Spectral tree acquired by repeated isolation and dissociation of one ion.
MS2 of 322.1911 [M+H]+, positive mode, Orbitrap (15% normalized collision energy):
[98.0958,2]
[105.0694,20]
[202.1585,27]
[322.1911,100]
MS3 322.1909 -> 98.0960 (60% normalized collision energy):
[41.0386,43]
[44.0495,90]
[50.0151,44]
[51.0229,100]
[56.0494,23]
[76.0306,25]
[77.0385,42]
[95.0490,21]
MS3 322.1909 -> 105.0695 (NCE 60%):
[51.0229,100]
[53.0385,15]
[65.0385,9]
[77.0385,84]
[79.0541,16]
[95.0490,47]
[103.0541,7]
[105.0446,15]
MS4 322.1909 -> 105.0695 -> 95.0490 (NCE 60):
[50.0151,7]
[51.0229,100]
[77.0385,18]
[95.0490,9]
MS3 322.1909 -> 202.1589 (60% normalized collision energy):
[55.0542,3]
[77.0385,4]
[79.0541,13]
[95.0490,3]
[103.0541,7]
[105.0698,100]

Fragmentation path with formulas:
C20H24N3O+ -(C14H12N2O)-> C6H12N+
C20H24N3O+ -(C12H15N3O)-> C8H9+
C20H24N3O+ -(C6H4N2O)-> C14H20N+
formula	C20H23N3O
smiles	Cc1ccccc1CN1CCCC(COc2cc(C#N)ccn2)C1
